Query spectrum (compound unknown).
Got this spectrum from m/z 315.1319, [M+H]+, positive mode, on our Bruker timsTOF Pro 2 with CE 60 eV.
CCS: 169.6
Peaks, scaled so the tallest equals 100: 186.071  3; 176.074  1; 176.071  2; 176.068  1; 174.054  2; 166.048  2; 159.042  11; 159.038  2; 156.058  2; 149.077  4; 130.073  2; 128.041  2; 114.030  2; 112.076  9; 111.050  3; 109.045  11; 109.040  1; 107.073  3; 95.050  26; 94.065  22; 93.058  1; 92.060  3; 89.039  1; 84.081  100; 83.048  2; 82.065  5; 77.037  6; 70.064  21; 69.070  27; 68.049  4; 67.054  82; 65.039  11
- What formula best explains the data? C15H17F3N2O2
- Structure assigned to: N-[2-methyl-3-(trifluoromethyl)phenyl]-7-oxoazepane-2-carboxamide
- Output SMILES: Cc1c(NC(=O)C2CCCCC(=O)N2)cccc1C(F)(F)F
